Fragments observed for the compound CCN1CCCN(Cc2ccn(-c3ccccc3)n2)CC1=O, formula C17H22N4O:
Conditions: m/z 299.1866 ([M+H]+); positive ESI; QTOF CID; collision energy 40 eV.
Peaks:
116.050  3; 117.058  5; 130.066  9; 157.077  100 C10H9N2+
